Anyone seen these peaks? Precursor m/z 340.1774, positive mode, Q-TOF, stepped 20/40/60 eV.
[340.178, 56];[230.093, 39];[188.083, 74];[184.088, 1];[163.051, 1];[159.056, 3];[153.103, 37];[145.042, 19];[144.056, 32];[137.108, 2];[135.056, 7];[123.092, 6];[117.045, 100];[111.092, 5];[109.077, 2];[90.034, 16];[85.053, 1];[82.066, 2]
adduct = [M+H]+
candidate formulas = C12H27Cl2N7 (-1.1 ppm), C18H21N5O2 (+1.8 ppm), C15H27F2NO3S (+6.3 ppm), C12H26ClN5O4 (+8.2 ppm), C15H31ClNO3P (-8.5 ppm); 33 CHNOPSFCl formulas within 10 ppm
formula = C18H21N5O2
fragments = 230.093 C12H12N3O2+; 188.083 C10H10N3O+; 153.103 C8H13N2O+; 144.056 C8H6N3+; 117.045 C7H5N2+
groups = amide; nitrile; pyridine; morpholine; pyrazole
smiles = Cc1nc(C(=O)N2CCOCC2c2c(C)nn(C)c2C)ccc1C#N
name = 2-methyl-6-[3-(1,3,5-trimethyl-1H-pyrazol-4-yl)morpholine-4-carbonyl]pyridine-3-carbonitrile
